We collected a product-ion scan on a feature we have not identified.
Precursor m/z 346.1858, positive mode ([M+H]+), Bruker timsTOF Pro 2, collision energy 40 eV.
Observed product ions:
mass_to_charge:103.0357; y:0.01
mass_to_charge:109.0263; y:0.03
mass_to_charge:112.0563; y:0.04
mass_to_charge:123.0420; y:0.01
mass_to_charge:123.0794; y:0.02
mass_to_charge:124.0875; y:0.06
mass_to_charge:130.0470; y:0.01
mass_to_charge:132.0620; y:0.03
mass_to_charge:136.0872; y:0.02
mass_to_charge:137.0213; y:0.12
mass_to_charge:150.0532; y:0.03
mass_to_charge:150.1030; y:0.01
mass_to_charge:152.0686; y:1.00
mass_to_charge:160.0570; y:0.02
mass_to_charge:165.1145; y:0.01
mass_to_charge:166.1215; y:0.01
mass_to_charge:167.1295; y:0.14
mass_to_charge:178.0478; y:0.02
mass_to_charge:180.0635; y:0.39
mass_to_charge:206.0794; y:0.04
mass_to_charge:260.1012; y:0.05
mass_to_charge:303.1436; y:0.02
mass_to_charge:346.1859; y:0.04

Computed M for [M+H]+: 346.1858 - 1.0073 = 345.1785
10 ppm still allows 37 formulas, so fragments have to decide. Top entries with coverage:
C11H24N9O2P -1.5 ppm, 97%
C15H22F3N5O +2.5 ppm, 100%
C17H23N5O3 -4.5 ppm, 96%
C13H27N7S2 +4.6 ppm, 93%
Scoring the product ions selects C15H22F3N5O (mass error +2.5 ppm, RDBE 6).
Subformula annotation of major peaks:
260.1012 C11H13F3N3O+, loss of C4H10N2
206.0794 C9H11F3NO+, loss of C6H12N4
180.0635 C7H9F3NO+, loss of C8H14N4
167.1295 C8H15N4+, loss of C7H8F3NO
152.0686 C6H9F3N+, loss of C9H14N4O
150.0532 C6H7F3N+, loss of C9H16N4O
137.0213 C5H4F3O+, loss of C10H19N5
Each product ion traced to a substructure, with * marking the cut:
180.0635 *C(=O)C1CN(C)CC1C(F)(F)F
167.1295 *N1CCN(c2cnn(C)c2)CC1
152.0686 *C1CN(C)CC1C(F)(F)F
150.0532 *C1CN(C)CC1C(F)(F)F
These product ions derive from CN1CC(C(=O)N2CCN(c3cnn(C)c3)CC2)C(C(F)(F)F)C1, molecular formula C15H22F3N5O.
Mirror-image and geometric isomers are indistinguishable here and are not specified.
